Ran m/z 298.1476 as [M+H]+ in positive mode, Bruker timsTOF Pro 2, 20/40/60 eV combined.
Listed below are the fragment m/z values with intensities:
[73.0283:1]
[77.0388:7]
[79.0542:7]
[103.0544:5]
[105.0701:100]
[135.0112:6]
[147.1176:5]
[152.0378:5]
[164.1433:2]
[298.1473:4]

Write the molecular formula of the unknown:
C15H23NO3S
Annotate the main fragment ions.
152.0378 C4H10NO3S+; 147.1176 C11H15+; 135.0112 C4H7O3S+; 105.0701 C8H9+; 103.0544 C8H7+; 79.0542 C6H7+; 77.0388 C6H5+
Name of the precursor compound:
3-methanesulfonyl-N-[1-(4-methylphenyl)butan-2-yl]propanamide
What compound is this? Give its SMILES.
CCC(Cc1ccc(C)cc1)NC(=O)CCS(C)(=O)=O
